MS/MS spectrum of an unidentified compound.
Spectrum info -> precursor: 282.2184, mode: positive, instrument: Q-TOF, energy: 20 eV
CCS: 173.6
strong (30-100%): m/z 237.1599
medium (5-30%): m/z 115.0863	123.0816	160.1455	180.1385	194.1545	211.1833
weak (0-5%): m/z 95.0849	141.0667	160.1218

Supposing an [M+NH4]+ ion, M works out to 282.2184 - 18.0338 = 264.1846 Da.
Against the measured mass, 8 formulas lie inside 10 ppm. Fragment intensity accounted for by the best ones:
C8H24N8S +0.4 ppm, 87%
C12H25FN2O3 -1.3 ppm, 77%
C15H24N2O2 +3.0 ppm, 100%
C8H21FN8O +8.9 ppm, 77%
m/z 141.0667 -> C6H9N2O2+ (from C15H24N2O2); no match within C8H24N8S.
Formula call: C15H24N2O2 | +3.0 ppm | RDBE 5
Annotated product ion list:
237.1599 C13H21N2O2+, loss of C2H7N
194.1545 C12H20NO+, loss of C3H8N2O
180.1385 C11H18NO+, loss of C4H10N2O
123.0816 C8H11O+, loss of C7H17N3O
115.0863 C5H11N2O+, loss of C10H17NO
Suggested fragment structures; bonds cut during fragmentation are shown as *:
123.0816 *C(=O)C=C1CCCCC1
Annotated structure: 1-(2-cyclohexylideneacetyl)-6-methylpiperidine-3-carboxamide (C15H24N2O2), CC1CCC(C(N)=O)CN1C(=O)C=C1CCCCC1
